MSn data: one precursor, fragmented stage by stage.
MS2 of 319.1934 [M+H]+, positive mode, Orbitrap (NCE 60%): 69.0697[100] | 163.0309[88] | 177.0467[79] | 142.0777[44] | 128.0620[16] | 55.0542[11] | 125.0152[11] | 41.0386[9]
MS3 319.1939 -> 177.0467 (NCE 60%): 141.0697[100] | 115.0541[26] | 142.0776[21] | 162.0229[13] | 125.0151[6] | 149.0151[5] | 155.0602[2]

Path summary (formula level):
C19H28ClN2+ -(C8H18N2)-> C11H10Cl+
{"formula": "C19H27ClN2", "smiles": "CC1(C)CCC(CN2CCNCC2)=C(c2ccc(Cl)cc2)C1"}
